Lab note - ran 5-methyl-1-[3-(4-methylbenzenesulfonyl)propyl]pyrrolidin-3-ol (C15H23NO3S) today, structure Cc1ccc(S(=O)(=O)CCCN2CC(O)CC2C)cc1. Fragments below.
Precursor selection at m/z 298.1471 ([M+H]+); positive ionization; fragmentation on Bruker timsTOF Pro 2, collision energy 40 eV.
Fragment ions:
**High, >30%** 91.0544 155.0168 197.0640
**Mid, 5-30%** 100.0759 110.0967 114.0919 124.1126 139.0218
**Low, <5%** 82.0652 97.0890 105.0701 128.1081 142.1229 157.0124 199.0614 298.1479
